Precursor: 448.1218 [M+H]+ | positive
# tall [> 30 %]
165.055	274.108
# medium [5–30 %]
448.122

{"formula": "C22H22FNO6S", "fragments": "274.108 C15H16NO4+; 165.055 C9H9O3+", "smiles": "COc1cccc(C(=O)NCC(c2ccco2)S(=O)(=O)c2ccc(F)c(C)c2)c1OC", "instrument": "Orbitrap ID-X", "collision_energy": "15% (normalized)"}
